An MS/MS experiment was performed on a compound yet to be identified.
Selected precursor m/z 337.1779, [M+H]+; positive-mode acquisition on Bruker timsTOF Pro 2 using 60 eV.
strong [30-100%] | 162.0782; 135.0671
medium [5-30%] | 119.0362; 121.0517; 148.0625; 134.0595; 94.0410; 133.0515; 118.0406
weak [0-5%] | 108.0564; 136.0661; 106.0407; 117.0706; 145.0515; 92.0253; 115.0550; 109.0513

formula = C18H20N6O
smiles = CN(CC(=O)N(C)C1Cc2ccccc2C1)c1ncnc2nc[nH]c12
